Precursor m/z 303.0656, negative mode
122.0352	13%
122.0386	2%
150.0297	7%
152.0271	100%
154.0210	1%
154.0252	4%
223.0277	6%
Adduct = [M-H]-
Neutral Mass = 304.0727
Formula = C14H13ClN4O2
Precursor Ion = C14H12ClN4O2-
Smiles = O=C(NCc1cc[nH]n1)C(=O)N1CCc2c(Cl)cccc21
Name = 2-(4-chloro-2,3-dihydro-1H-indol-1-yl)-2-oxo-N-[(1H-pyrazol-3-yl)methyl]acetamide
Instrument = Bruker timsTOF Pro 2
Collision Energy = stepped 20/40/60 eV
Ccs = 168.6
